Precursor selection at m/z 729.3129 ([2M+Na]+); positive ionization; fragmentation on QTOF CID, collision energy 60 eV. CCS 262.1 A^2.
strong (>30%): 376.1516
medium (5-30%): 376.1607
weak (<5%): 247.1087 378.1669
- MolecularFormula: C21H23NO4
- Assigned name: N-[2-(3,4-dimethoxyphenyl)ethyl]-3,5-dimethyl-1-benzofuran-2-carboxamide
- Report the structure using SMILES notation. COc1ccc(CCNC(=O)c2oc3ccc(C)cc3c2C)cc1OC
